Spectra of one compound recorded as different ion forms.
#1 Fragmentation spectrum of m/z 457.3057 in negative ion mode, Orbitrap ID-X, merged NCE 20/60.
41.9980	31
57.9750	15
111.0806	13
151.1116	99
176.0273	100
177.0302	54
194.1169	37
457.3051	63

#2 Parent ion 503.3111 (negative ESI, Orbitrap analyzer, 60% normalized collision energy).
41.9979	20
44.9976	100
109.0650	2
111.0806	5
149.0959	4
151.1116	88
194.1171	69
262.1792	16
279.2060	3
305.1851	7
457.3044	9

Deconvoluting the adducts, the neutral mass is 458.3130 from 457.3057 as [M-H]-; 458.3129 from 503.3111 as [M+HCOO]-.
Formula	C27H42N2O4
Fragments	from the [M+HCOO]- precursor, 457.3044 C27H41N2O4-, 262.1792 C16H24NO2-, 194.1171 C11H16NO2-, 151.1116 C10H15O-, 41.9979 CNO-
Smiles	C(CCCNC(=O)C12CCC(C)(C(=O)C1)C2(C)C)CNC(=O)C12CCC(C)(C(=O)C1)C2(C)C
